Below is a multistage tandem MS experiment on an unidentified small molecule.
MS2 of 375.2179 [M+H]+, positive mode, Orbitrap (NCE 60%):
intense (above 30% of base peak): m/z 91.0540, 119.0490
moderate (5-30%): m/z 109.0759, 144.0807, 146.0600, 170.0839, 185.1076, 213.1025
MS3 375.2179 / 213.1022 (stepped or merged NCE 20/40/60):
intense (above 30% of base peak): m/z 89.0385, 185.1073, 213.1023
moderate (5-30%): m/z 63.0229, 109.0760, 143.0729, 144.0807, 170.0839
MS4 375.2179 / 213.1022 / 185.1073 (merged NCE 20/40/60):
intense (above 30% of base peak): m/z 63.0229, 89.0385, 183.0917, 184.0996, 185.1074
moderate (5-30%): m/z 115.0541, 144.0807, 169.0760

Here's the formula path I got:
C23H27N4O+, minus C10H14N2 gives C13H13N2O+, minus CO gives C12H13N2+
Question: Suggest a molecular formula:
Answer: C23H26N4O
Question: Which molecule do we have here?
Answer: (3S,4R)-1-{3-[(3,5-dimethyl-1H-pyrazol-1-yl)methyl]benzoyl}-4-phenylpyrrolidin-3-amine
Question: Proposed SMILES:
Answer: Cc1cc(C)n(Cc2cccc(C(=O)N3CC(N)C(c4ccccc4)C3)c2)n1
